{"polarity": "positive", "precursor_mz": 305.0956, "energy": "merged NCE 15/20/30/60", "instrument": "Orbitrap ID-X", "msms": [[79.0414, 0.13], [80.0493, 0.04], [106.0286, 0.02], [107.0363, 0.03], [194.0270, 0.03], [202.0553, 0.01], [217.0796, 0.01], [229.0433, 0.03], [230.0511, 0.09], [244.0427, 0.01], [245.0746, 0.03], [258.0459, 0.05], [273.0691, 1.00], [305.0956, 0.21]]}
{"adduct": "[M+H]+", "neutral_mass": "304.0882", "precursor_ion": "C15H17N2O3S+", "fragments": "273.0691 C14H13N2O2S+, 258.0459 C13H10N2O2S+, 230.0511 C12H10N2OS+, 80.0493 C5H6N+, 79.0414 C5H5N+", "neutral_losses": "CH4O (methanol) to 273.0691", "formula": "C15H16N2O3S", "rdbe": "9", "groups": "ester; amide; methoxy; pyridine; thiophene", "smiles": "CCc1c(C)sc(NC(=O)c2ccncc2)c1C(=O)OC"}
